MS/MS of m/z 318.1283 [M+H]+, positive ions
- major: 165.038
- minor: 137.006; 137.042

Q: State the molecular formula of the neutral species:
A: C16H19N3O2S
Q: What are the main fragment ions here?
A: 165.038 C9H9OS+
Q: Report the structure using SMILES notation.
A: Cc1nc(C2CCCN2C(=O)c2cc3c(s2)CCCC3)no1
Q: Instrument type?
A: Bruker timsTOF Pro 2
Q: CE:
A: 40 eV
Q: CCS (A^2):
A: 173.0
